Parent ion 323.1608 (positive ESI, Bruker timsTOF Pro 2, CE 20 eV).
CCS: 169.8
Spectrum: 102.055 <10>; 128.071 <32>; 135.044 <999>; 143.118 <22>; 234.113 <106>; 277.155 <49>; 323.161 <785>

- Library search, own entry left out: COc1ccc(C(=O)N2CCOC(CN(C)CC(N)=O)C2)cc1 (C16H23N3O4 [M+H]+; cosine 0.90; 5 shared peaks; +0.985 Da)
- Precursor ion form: [M+H]+
- Candidate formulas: C16H22N2O5 (+2.0 ppm), C17H18N6O (-2.1 ppm), C7H21F3N8OS (+7.5 ppm); 38 CHNOPSFCl formulas within 10 ppm
- Best-fit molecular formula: C16H22N2O5
- Compound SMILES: COc1ccccc1C(=O)N1CCOC(CN(C)CC(=O)O)C1
